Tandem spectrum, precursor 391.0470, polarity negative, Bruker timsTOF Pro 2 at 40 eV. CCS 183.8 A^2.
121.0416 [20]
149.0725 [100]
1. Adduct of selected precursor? [M-H]-
2. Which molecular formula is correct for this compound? C18H18BrFN2O2
3. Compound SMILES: CC(CC(=O)N1CCCc2cc[nH]c(=O)c21)c1ccc(F)c(Br)c1
